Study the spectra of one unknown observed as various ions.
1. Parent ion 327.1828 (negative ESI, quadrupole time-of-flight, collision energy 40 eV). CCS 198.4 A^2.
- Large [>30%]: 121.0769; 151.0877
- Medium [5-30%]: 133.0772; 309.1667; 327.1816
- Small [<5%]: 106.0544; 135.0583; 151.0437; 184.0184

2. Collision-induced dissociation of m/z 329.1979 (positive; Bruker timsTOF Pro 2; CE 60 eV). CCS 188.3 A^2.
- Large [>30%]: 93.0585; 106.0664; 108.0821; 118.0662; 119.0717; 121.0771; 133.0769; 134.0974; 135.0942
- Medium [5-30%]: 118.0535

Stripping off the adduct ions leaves 328.1901 from 327.1828 as [M-H]-; 328.1906 from 329.1979 as [M+H]+.
- Which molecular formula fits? C18H24N4O2
- Major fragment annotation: from the [M+H]+ precursor, 135.0942 C8H11N2+, 134.0974 C9H12N+, 133.0769 C8H9N2+, 118.0662 C8H8N+, 106.0664 C7H8N+
- What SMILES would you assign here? CCc1cnccc1C(C)NC(=O)c1c[nH]nc1C1CCOCC1
